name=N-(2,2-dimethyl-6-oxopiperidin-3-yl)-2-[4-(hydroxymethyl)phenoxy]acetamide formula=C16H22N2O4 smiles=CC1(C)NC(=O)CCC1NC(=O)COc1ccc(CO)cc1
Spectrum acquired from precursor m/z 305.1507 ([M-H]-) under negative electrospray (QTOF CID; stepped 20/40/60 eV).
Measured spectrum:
mz,intensity,formula
77.041,134,C6H5-
105.035,553,C7H5O-
123.045,458,C7H7O2-
163.040,23,C9H7O3-
180.067,25,C9H10NO3-
229.134,20,C14H17N2O-
247.146,130,C14H19N2O2-
305.151,999,C16H21N2O4-
CCS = 174.1
